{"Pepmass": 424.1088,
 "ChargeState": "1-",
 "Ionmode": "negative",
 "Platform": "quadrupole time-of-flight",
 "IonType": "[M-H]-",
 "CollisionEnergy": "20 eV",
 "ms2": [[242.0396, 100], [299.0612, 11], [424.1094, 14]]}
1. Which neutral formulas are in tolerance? C20H19N5O4S (+0.7 ppm), C22H20ClN3O4 (+4.3 ppm), C11H26F2N5O4PS2 (+6.8 ppm); 220 CHNOPSFCl formulas within 10 ppm
2. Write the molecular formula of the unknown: C20H19N5O4S
3. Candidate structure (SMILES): O=C(CSc1nnc(-c2ccco2)n1-c1ccccc1)NC(=O)CN1CCCC1=O
